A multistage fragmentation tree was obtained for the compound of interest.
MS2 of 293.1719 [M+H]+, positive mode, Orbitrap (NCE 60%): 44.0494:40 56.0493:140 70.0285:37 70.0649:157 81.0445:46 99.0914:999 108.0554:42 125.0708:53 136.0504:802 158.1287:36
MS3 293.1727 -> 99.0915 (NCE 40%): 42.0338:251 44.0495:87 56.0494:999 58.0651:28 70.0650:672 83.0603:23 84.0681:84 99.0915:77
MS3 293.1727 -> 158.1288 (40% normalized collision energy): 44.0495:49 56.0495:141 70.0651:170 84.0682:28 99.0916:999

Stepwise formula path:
C13H21N6O2+ -(C8H10N4O2)-> C5H11N2+
C13H21N6O2+ -(C6H5N3O)-> C7H16N3O+
FORMULA: C13H20N6O2
SMILES: CNC(=O)CN1CCN(C(=O)Nc2ccnnc2C)CC1
